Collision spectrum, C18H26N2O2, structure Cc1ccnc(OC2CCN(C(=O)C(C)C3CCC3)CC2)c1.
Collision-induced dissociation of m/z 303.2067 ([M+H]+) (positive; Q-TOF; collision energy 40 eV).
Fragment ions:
82.0659 (27, C5H8N+), 83.0867 (218, C6H11+), 84.0819 (999, C5H10N+), 92.0506 (193, C6H6N+), 110.0609 (787, C6H8NO+), 140.1080 (27, C8H14NO+), 194.1549 (136, C12H20NO+)
